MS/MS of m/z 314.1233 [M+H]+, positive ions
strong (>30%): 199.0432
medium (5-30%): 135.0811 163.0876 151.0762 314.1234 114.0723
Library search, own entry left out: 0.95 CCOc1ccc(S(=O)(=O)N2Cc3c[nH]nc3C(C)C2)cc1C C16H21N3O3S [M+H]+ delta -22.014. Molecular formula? C15H20FNO3S. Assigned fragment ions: 199.0432 C9H11O3S+, 114.0723 C6H9FN+. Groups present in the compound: sulfonamide, benzene ring, piperidine, pyrrolidine. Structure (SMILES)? O(CC)c1ccc(S(=O)(=O)N2CC3C(CF)C3C2)cc1C. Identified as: (1R,5S,6R)-3-(4-ethoxy-3-methylbenzenesulfonyl)-6-(fluoromethyl)-3-azabicyclo[3.1.0]hexane. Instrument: Bruker timsTOF Pro 2. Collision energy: 20 eV.
